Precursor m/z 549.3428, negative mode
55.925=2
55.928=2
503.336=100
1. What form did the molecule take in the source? [M+HCOO]-
2. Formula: C30H48O6
3. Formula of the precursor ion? C31H49O8-
4. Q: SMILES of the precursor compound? CC1CCC2(C(=O)O)CCC3(C)C(=CCC4C5(C)C(O)C(O)C(O)C(C)(C)C5CCC43C)C2C1(C)O
5. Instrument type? Orbitrap ID-X
6. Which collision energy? NCE 15%
